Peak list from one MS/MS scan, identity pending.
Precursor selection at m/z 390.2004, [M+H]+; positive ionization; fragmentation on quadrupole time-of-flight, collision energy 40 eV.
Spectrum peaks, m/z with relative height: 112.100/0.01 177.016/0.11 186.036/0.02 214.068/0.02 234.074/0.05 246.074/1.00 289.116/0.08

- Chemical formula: C18H26F3N3O3
- In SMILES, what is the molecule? CCN(CC)C(=O)CN1CCCN(C(=O)c2cc(C)oc2C(F)(F)F)CC1
- Name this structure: N,N-diethyl-2-{4-[5-methyl-2-(trifluoromethyl)furan-3-carbonyl]-1,4-diazepan-1-yl}acetamide
